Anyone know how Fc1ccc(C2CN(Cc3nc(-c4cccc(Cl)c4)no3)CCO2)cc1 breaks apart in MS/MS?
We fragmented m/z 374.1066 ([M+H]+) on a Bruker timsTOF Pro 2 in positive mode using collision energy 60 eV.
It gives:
major: [103.0545 [C8H7+], 109.0453 [C7H6F+], 123.0607 [C8H8F+], 135.0483 [C8H6FN+], 136.0564 [C8H7FN+], 148.0566 [C9H7FN+], 164.0872 [C10H11FN+]]
moderate: [77.0385 [C6H5+], 115.0546 [C9H7+], 121.0454 [C8H6F+], 122.0526 [C8H7F+], 127.0546 [C10H7+], 133.0453 [C9H6F+], 135.0610 [C9H8F+], 144.0811 [C10H10N+], 146.0523 [C10H7F+], 147.0605 [C10H8F+], 150.0710 [C9H9FN+], 162.0711 [C10H9FN+], 194.0981 [C11H13FNO+]]
Collision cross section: 194.4
